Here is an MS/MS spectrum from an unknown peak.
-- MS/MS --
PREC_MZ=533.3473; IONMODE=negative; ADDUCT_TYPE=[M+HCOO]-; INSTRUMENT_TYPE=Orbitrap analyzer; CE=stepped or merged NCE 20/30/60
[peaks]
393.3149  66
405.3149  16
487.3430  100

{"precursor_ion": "C31H49O7-", "formula": "C30H48O5", "rdbe": "7", "np_class": "Terpenoids > Triterpenoids > Oleanane triterpenoids", "groups": "carboxylic acid; alcohol", "smiles": "CC1(C)CCC2(C(=O)O)C(O)CC3(C)C(=CCC4C5(C)CCC(O)C(C)(CO)C5CCC43C)C2C1", "name": "Caulophyllogenin", "reported_from": "Prunella vulgaris"}
